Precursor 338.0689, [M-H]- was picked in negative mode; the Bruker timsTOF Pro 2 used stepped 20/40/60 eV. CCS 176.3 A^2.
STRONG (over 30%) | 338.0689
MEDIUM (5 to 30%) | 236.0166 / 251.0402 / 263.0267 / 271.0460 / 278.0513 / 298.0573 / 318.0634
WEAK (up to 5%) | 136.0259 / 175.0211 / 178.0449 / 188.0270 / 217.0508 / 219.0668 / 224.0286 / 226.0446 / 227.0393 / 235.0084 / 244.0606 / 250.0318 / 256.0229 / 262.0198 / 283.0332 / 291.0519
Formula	C14H12F3N5S
Smiles	CCc1cc2c(NCc3ncc(C(F)(F)F)cn3)ncnc2s1
